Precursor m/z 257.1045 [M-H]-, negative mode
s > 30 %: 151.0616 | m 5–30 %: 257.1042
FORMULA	C13H14N4O2
SMILES	CC1COc2ccccc2CN1C(=O)c1c[nH]nn1
INSTRUMENT	Bruker timsTOF Pro 2
COLLISION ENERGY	20 eV
CCS	161.0
